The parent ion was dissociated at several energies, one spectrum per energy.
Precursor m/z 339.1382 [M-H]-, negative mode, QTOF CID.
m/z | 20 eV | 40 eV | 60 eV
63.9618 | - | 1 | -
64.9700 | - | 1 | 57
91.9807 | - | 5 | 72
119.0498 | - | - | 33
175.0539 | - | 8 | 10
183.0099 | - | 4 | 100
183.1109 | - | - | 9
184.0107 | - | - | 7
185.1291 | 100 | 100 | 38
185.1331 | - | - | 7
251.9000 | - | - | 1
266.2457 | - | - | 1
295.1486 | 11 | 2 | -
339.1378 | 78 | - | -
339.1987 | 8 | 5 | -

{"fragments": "295.1486 C15H23N2O2S-; 185.1291 C9H17N2O2-; 175.0539 C6H11N2O2S-; 91.9807 CH2NO2S-; 64.9700 HO2S-", "formula": "C16H24N2O4S", "smiles": "CCCC(C(=O)O)N1CCN(S(=O)(=O)Cc2ccccc2)CC1"}
